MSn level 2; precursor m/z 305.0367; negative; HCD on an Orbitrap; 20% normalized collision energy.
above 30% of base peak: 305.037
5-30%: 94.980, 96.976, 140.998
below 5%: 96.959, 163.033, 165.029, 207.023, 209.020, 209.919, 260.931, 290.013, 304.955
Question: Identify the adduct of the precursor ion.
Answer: [M-H]-
Question: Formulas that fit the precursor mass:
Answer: C17H7FN2O3 (-0.3 ppm), C11H15ClN2O4S (-0.4 ppm), C13H6N8S (+1.2 ppm), C14H11ClF4O (+1.7 ppm); 42 CHNOPSFCl formulas within 5 ppm
Question: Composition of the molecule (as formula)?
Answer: C11H15ClN2O4S
Question: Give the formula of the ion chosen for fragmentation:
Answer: C11H14ClN2O4S-
Question: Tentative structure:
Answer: COc1ccc(Cl)cc1NS(=O)(=O)N1CCOCC1
